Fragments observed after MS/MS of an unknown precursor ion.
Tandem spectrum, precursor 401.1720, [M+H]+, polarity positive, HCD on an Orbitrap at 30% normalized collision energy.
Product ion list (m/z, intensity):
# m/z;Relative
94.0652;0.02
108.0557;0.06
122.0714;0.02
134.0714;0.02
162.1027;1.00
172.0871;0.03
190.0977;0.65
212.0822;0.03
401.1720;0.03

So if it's [M+H]+, the molecule itself is 401.1720 - 1.0073 = 400.1647 Da.
Taking C22H20N6O2 from the 65 candidates at 5 ppm (-0.1 ppm error, RDBE 16).
Fragments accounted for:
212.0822 C12H10N3O+, loss of C10H11N3O
162.1027 C9H12N3+, loss of C13H9N3O2
108.0557 C5H6N3+, loss of C17H15N3O2
Annotated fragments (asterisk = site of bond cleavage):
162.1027 *C1CCCN(c2cnccn2)C1
Answer: C22H20N6O2, c1cncc(Oc2ccc(-c3noc(C4CCCN(c5cnccn5)C4)n3)cc2)c1
